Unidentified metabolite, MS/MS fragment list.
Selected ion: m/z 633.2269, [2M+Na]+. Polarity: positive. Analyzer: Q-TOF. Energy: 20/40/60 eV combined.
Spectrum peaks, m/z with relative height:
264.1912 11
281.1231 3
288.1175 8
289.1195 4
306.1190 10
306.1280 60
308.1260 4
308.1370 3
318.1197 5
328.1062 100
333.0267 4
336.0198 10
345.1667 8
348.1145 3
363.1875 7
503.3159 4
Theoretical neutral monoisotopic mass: 305.1176
Determine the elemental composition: C15H16FN3O3
DBE: 9
Anyone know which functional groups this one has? amide; benzene ring; aryl fluoride
Structure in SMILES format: c1ccc(-c2nc(CNC(=O)C3COC(C)C3)no2)c(F)c1
What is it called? N-{[5-(2-fluorophenyl)-1,2,4-oxadiazol-3-yl]methyl}-5-methyloxolane-3-carboxamide
